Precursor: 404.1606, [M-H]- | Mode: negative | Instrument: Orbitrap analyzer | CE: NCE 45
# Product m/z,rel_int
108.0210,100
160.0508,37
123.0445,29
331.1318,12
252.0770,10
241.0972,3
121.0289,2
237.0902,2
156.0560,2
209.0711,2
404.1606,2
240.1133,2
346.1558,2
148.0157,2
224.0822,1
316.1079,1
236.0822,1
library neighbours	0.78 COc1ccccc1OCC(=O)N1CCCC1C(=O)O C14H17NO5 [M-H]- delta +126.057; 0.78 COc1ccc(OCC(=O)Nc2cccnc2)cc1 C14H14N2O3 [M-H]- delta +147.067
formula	C23H23N3O4
precursor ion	C23H22N3O4-
smiles	COc1ccc(OCC(=O)Nc2c(C#N)c(C)c(C)n2-c2ccc(OC)cc2)cc1
